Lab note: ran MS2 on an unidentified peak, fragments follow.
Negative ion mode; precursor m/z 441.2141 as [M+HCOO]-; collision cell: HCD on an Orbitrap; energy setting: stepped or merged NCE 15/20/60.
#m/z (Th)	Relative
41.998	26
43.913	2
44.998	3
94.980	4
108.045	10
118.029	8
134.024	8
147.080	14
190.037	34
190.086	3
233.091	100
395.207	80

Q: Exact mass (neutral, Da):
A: 396.2161
Q: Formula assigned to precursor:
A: C23H29N4O5-
Q: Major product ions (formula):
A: 147.080 C8H9N3-, 41.998 CNO-
Q: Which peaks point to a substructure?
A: 41.998 = cyanate
Q: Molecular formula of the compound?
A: C22H28N4O3
Q: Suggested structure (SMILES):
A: CC(C)C(NC(=O)N1CCN(c2ccccc2)CC1)C(=O)Nc1ccc(O)cc1
